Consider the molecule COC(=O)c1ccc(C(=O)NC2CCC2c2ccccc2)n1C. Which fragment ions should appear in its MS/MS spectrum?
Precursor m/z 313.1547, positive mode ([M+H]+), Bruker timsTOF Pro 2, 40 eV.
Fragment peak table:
HIGH (30-100%):
166.050 [C8H8NO3+], 91.055 [C7H7+]
MID (5-30%):
131.086 [C10H11+], 105.070 [C8H9+], 116.062 [C9H8+], 129.070 [C10H9+]
LOW (0-5%):
108.045 [C6H6NO+], 103.055 [C8H7+], 115.055 [C9H7+], 106.029 [C6H4NO+], 77.039 [C6H5+]
CCS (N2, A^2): 173.9
